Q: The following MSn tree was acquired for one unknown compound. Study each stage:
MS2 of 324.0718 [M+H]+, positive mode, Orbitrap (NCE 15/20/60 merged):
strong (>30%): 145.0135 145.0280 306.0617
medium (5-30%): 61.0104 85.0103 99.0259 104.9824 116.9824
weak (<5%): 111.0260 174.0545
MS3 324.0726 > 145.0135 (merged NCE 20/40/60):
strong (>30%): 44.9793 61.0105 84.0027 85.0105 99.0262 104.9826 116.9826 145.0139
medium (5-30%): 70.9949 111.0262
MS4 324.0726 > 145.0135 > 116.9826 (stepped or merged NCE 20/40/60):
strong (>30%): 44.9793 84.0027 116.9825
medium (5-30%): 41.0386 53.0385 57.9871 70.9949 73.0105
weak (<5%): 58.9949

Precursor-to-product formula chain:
C15H18NO3S2+ -(C9H9NO3)-> C6H9S2+ -(C2H4)-> C4H5S2+
- Which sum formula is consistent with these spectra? C15H17NO3S2
- SMILES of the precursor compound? O=C(NCC1(O)CSCCSC1)c1cc2ccccc2o1
